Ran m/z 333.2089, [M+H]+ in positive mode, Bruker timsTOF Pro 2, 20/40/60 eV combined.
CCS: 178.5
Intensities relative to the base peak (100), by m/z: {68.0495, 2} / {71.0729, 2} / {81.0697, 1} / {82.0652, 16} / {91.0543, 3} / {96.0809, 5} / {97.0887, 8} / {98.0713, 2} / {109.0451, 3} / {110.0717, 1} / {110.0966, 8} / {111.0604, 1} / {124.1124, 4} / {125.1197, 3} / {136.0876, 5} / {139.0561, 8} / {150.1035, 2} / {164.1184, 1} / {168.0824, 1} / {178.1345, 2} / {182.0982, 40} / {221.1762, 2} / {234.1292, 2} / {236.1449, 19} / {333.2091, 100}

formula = C18H25FN4O
groups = tertiary amine, benzene ring, piperidine, aryl fluoride
smiles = Cc1nc(C)n(CC2CCCN(CCOc3ccccc3F)C2)n1
